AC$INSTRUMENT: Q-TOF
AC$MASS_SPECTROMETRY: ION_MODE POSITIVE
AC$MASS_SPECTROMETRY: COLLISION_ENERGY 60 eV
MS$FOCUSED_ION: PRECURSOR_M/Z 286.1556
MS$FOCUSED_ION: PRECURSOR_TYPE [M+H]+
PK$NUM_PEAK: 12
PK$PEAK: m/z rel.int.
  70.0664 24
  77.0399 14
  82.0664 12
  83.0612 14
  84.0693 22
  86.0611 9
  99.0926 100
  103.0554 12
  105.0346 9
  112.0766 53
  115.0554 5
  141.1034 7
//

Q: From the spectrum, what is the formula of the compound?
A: C16H19N3O2
Q: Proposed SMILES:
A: CC(=O)N1CCN(Cc2cc(-c3ccccc3)on2)CC1
